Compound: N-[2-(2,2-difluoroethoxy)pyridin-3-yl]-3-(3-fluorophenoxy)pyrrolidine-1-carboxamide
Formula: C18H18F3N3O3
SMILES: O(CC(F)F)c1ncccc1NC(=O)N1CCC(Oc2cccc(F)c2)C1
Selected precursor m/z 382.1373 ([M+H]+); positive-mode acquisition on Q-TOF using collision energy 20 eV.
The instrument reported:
[70.0657 3] <C4H8N+>|[137.0396 3] <C8H6FO+>|[165.0714 6] <C10H10FO+>|[180.0458 7] <C9H7FNO2+>
[182.0978 40] <C10H13FNO+>|[191.0506 7] <C11H8FO2+>|[201.0473 22] <C8H7F2N2O2+>|[208.0772 46] <C11H11FNO2+>
[382.1377 100] <C18H19F3N3O3+>
Collision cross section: 187.3
